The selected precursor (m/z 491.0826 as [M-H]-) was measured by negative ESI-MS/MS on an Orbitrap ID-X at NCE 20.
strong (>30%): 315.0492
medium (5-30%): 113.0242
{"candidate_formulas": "C22H20O13 (-1.0 ppm), C17H14F6N8OS (-3.4 ppm), C17H30Cl2N2O6S2 (-4.8 ppm); 272 CHNOPSFCl formulas within 5 ppm", "formula": "C22H20O13", "smiles": "c1(=O)c(OC2OC(C(=O)O)C(O)C(O)C2O)c(-c2ccc(O)c(OC)c2)oc2cc(O)cc(O)c12", "name": "Isorhamnetin 3-glucuronide"}
